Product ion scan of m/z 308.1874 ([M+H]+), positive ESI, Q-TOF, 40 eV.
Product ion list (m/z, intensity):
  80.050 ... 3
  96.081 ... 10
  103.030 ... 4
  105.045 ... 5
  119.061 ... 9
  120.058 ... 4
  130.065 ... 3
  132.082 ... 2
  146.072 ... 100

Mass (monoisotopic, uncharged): 307.1797. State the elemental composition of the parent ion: C18H22N5+. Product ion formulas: 146.072 C8H8N3+; 119.061 C7H7N2+; 96.081 C6H10N+. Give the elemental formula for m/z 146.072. C8H8N3+. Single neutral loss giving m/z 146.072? C10H14N2. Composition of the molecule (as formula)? C18H21N5. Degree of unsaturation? 11. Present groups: tertiary amine, nitrile, pyridine, pyrrolidine. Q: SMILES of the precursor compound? CN(CC1CCN(C)C1c1cccnc1)c1ccc(C#N)cn1. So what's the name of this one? 6-[methyl({[(2R,3S)-1-methyl-2-(pyridin-3-yl)pyrrolidin-3-yl]methyl})amino]pyridine-3-carbonitrile.
